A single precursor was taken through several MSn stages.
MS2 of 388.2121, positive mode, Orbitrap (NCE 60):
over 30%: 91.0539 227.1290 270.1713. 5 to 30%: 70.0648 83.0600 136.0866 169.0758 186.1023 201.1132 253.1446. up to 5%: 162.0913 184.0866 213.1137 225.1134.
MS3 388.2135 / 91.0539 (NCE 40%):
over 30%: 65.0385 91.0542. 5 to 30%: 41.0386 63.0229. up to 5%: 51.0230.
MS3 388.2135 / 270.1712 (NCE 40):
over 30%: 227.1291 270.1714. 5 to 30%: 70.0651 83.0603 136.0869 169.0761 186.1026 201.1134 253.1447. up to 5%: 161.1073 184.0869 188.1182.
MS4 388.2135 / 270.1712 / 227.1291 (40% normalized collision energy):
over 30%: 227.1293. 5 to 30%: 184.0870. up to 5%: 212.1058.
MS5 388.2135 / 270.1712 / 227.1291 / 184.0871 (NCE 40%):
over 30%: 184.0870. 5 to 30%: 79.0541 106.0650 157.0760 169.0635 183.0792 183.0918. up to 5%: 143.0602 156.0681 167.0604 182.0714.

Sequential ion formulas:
C23H26N5O+, minus C16H19N5O gives C7H7+
C23H26N5O+, minus C8H6O gives C15H20N5+, minus C2H5N gives C13H15N4+, minus C2H5N gives C11H10N3+
Adduct	[M+H]+
Formula	C23H25N5O
Smiles	c1cc(Nc2ccc(C)cc2)nnc1N1CCN(C(=O)Cc2ccccc2)CC1
